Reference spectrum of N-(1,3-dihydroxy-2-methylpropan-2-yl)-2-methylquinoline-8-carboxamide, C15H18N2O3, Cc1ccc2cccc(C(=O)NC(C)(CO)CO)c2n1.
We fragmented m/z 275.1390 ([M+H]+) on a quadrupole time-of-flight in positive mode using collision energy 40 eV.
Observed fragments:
115.0551 20
142.0658 40
169.0769 35
170.0608 100
Collision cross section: 163.6
